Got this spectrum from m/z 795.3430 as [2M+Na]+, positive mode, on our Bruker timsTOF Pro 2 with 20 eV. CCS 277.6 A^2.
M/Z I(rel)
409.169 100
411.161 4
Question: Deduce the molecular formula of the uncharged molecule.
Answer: C20H26N4O2S
Question: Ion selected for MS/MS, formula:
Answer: C40H52N8NaO4S2+
Question: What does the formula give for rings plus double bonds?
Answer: 10
